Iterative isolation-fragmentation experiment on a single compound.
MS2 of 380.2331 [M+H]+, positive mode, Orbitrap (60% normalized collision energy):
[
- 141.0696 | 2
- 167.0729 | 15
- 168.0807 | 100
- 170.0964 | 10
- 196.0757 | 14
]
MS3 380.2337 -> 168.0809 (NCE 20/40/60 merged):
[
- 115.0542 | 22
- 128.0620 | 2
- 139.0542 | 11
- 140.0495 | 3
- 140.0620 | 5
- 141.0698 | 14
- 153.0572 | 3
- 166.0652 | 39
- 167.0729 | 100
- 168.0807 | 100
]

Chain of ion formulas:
C23H30N3O2+ -(C11H20N2O2)-> C12H10N+
formula: C23H29N3O2
smiles: CC(C)C(=O)NCC1CCCN(C(=O)c2c3c(nc4ccccc24)CCC3)C1
